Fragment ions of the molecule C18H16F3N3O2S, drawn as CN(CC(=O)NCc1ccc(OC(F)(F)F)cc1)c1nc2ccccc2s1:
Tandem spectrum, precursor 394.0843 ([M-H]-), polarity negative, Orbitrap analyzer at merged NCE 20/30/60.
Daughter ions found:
| Mass | abundance [%] | Ion |
| ---: | ---: | ---: |
| 57.9751 | 11 |  |
| 84.9901 | 7 | CF3O- |
| 134.0063 | 100 |  |
| 148.0093 | 32 |  |
| 163.0329 | 72 |  |
| 177.0487 | 4 |  |
| 216.0275 | 6 | C9H5F3NO2- |
| 394.0854 | 69 | C18H15F3N3O2S- |
